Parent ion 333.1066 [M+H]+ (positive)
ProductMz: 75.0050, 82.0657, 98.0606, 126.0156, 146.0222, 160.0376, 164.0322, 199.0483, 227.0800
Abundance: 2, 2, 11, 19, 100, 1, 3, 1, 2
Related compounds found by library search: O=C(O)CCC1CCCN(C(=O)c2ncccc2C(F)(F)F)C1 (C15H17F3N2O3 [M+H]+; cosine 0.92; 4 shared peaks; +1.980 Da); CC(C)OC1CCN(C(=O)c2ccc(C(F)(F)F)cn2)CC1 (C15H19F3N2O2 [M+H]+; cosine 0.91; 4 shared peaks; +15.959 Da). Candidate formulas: C11H25ClN2O3S2 (-0.6 ppm), C9H21FN4O4S2 (+1.5 ppm), C14H15F3N2O4 (+2.8 ppm), C16H22ClFO2S (-6.0 ppm), C9H22ClFN6S2 (-8.0 ppm); 79 CHNOPSFCl formulas within 10 ppm. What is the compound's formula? C14H15F3N2O4. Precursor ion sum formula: C14H16F3N2O4+. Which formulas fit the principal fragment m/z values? 146.0222 C6H3F3N+, 98.0606 C5H8NO+. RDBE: 7. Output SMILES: COCC1(C(=O)O)CCCN1C(=O)c1ccc(C(F)(F)F)cn1. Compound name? 2-(methoxymethyl)-1-[5-(trifluoromethyl)pyridine-2-carbonyl]pyrrolidine-2-carboxylic acid. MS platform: Bruker timsTOF Pro 2. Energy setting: 60 eV. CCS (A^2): 166.8.
